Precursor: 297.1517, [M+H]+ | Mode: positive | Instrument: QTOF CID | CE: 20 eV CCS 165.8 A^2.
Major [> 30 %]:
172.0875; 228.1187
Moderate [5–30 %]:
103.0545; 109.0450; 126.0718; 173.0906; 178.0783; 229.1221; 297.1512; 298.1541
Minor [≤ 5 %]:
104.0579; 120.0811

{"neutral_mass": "296.1437", "formula": "C17H17FN4", "fragments": "228.1187 C15H15FN+; 172.0875 C10H10N3+; 103.0545 C8H7+", "diagnostic_ions": "109.0450 = fluorobenzyl", "groups": "secondary amine; benzene ring; aryl fluoride", "smiles": "Fc1ccccc1CNC(Cn1cncn1)c1ccccc1"}
